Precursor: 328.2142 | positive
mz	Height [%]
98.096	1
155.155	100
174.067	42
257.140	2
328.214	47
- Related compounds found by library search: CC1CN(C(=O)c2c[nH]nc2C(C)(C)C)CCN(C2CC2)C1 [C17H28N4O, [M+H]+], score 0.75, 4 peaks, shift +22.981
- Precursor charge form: [M+H]+
- Formula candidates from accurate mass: C18H25N5O (+3.1 ppm), C18H33NS2 (+4.5 ppm), C15H31F2NO2S (+7.8 ppm); 16 CHNOPSFCl formulas within 10 ppm
- Formula: C18H25N5O
- Structural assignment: CC1CN(C(=O)c2c[nH]cc2-c2cnn(C)c2)CCN(C2CC2)C1
- MS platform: Bruker timsTOF Pro 2
- CE: 20 eV
- Collision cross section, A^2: 172.4
